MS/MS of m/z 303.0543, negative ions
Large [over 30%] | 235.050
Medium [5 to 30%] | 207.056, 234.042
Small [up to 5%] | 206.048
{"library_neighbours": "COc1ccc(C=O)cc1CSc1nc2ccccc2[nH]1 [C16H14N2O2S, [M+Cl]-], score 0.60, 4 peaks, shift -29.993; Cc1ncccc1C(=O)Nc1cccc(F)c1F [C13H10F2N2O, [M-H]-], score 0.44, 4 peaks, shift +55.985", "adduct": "[M+Cl]-", "candidate_formulas": "C15H12N2O3 (+0.4 ppm), C7H14ClFN6O2 (-0.7 ppm), C7H16N4O5S (+2.8 ppm), C9H13N6O2P (+4.2 ppm); 14 CHNOPSFCl formulas within 5 ppm", "formula": "C15H12N2O3", "rdbe": "11", "class": "Isoquinolones and derivatives", "smiles": "COC(=O)c1[nH]c(=O)c2ccccc2c1-c1ccc[nH]1", "name": "methyl 1-oxo-4-(1H-pyrrol-2-yl)-2H-isoquinoline-3-carboxylate", "instrument": "Orbitrap ID-X", "collision_energy": "60% (normalized)"}
